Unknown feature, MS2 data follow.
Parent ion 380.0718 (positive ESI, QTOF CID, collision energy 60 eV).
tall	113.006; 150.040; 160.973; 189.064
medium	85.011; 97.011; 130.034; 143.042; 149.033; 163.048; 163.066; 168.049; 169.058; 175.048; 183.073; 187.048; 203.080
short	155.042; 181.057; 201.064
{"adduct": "[M+H]+", "formula": "C14H16F3N3O2S2", "rdbe": "7", "smiles": "n12cc(C(F)(F)F)nc1CCC(CNS(=O)(=O)c1ccc(C)s1)C2"}
